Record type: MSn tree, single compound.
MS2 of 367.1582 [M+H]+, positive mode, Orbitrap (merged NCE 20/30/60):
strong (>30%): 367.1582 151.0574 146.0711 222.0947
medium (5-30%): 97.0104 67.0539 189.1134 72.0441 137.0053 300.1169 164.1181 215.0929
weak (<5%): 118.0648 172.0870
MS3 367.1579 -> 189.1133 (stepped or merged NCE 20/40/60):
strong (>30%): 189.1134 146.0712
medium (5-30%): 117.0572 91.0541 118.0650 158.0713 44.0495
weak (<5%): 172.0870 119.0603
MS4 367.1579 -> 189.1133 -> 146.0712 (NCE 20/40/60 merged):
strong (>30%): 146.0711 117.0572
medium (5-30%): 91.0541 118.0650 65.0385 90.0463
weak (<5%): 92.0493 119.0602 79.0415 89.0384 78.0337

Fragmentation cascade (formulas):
C20H23N4OS+ -(C10H10OS)-> C10H13N4+ -(C2H5N)-> C8H8N3+
Question: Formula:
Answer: C20H22N4OS
Question: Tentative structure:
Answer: c1(-c2cccnc2)cnn(CCNC(=O)C2(c3cccs3)CCCC2)c1
Question: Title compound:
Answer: N-{2-[4-(pyridin-3-yl)-1H-pyrazol-1-yl]ethyl}-1-(thiophen-2-yl)cyclopentane-1-carboxamide
